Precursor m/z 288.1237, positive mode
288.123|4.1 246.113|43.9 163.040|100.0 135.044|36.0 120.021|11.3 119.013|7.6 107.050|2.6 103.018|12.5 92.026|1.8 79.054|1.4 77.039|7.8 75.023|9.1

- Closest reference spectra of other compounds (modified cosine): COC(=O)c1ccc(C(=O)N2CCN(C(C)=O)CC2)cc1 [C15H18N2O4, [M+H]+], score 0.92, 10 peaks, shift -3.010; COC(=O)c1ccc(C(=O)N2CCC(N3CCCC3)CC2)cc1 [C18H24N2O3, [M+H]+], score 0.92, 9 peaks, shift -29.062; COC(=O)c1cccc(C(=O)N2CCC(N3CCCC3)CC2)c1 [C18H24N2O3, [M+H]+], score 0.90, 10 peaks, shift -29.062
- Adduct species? [M+H-NH3]+
- Uncharged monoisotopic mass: 304.1423
- Candidate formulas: C9H20N8O2S (-0.1 ppm), C16H26ClFS (+0.6 ppm), C9H17F5N6 (-1.7 ppm), C16H20N2O4 (+2.2 ppm), C15H23F2O2P (+8.5 ppm); 29 CHNOPSFCl formulas within 10 ppm
- Proposed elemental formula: C16H20N2O4
- What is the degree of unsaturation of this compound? 8
- Give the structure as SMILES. COC(=O)c1cccc(C(=O)N2CCCCC2CC(N)=O)c1
- Name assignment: methyl 3-[2-(carbamoylmethyl)piperidine-1-carbonyl]benzoate
- Instrument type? Bruker timsTOF Pro 2
- Energy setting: stepped 20/40/60 eV
- Collision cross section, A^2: 166.4
